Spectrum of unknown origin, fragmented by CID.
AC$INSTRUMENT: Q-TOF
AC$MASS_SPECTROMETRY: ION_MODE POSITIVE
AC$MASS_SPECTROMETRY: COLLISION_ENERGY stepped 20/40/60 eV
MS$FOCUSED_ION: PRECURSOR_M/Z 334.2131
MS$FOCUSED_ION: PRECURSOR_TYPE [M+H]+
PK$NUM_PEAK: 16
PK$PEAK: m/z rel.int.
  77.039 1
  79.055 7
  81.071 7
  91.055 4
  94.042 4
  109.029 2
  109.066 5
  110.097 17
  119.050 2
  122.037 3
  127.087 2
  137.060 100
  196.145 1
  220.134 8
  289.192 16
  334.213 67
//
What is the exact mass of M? 333.2052
Precursor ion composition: C18H28N3O3+
Fragment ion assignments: 289.192 C17H25N2O2+, 220.134 C13H18NO2+, 137.060 C8H9O2+, 110.097 C7H12N+, 81.071 C6H9+
What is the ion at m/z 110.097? C7H12N+
What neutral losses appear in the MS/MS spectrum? CH3NO (formamide (or NH3 + CO)) to 289.192
Molecular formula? C18H27N3O3
Count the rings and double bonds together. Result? 7
Annotated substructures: amide, tertiary amine, piperidine, pyrrolidine, furan
Write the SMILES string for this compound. C1CC(N2CCCC2C(N)=O)CCN1C(=O)c1ccoc1C(C)C
